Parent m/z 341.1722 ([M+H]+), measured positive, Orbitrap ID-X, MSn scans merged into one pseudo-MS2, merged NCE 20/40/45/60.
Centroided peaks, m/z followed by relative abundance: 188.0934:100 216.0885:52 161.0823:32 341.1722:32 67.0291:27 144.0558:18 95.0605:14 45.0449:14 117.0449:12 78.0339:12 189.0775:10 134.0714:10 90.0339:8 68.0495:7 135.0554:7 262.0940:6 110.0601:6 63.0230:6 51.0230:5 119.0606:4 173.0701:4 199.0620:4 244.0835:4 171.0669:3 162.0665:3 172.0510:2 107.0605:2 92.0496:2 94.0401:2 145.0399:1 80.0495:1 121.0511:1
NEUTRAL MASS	340.1648
PRECURSOR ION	C17H21N6O2+
FRAGMENTS	216.0885 C10H10N5O+; 188.0934 C9H10N5+; 144.0558 C8H6N3+
FORMULA	C17H20N6O2
RDBE	11
SMILES	Cc1cc(Nc2cc(N)ncn2)c(=O)n2c1C(=O)NC21CCCCC1
NAME	Tomivosertib
